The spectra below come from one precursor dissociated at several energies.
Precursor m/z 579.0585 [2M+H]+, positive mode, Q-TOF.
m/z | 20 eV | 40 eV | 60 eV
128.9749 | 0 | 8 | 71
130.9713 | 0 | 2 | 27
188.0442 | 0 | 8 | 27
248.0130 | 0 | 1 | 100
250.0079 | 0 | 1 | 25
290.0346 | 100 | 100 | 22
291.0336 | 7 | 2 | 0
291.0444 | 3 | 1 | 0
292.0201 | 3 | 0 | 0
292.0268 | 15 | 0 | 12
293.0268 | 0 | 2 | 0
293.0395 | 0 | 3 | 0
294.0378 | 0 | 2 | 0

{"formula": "C13H8ClN3O3", "smiles": "o1c(Cl)ccc1C(=O)Nc1cccc(-c2nnco2)c1"}
